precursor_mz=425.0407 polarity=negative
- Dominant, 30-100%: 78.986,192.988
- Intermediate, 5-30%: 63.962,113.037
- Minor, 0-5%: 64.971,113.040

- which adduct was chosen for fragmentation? [M-H]-
- Formula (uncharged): C18H19ClN2O4S2
- Parent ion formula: C18H18ClN2O4S2-
- Proposed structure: O=C(CCNC(=O)c1ccc(-c2ccc(Cl)cc2)s1)NC1CCS(=O)(=O)C1
- Assigned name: 3-{[5-(4-chlorophenyl)thiophen-2-yl]formamido}-N-(1,1-dioxo-1lambda6-thiolan-3-yl)propanamide
- MS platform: Bruker timsTOF Pro 2
- CE: 60 eV
- CCS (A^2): 202.9
